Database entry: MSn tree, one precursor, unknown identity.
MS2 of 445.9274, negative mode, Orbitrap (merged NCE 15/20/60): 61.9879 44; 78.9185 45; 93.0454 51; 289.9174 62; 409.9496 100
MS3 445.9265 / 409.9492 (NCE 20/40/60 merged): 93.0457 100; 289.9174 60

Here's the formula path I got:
C15H15Br2ClN3O-, minus ClH gives C15H14Br2N3O-
- Fragmented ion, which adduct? [M+Cl]-
- Which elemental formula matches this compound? C15H15Br2N3O
- Structure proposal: CC(C)c1cc(Br)c(NC(=O)Nc2cccnc2)c(Br)c1
